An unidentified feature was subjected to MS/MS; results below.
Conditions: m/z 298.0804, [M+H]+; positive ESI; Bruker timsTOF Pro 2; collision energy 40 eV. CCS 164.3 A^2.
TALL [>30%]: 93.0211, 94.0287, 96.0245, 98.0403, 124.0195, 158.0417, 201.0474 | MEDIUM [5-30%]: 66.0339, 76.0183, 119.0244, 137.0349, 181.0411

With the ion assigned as [M+H]+, the free molecule has mass 298.0804 - 1.0073 = 297.0731.
There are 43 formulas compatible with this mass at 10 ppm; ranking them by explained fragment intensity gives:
C13H10F3N3O2 +2.1 ppm, 100%
C11H15F3NO3P -3.5 ppm, 100%
C8H11ClF3N7 +4.9 ppm, 100%
C16H9F2N3O +5.9 ppm, 98%
C13H10F3N3O2 or C8H11ClF3N7? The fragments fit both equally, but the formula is C13H10F3N3O2 (+2.1 ppm, RDBE 9).
Peak-by-peak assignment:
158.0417 C7H6F2NO+, loss of C6H5FN2O
124.0195 C6H3FNO+, loss of C7H8F2N2O
98.0403 C5H5FN+, loss of C8H6F2N2O2
96.0245 C5H3FN+, loss of C8H8F2N2O2
94.0287 C5H4NO+, loss of C8H7F3N2O
The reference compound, O=C(Nc1cccc(OCC(F)F)n1)c1cncc(F)c1, has the formula C13H10F3N3O2.
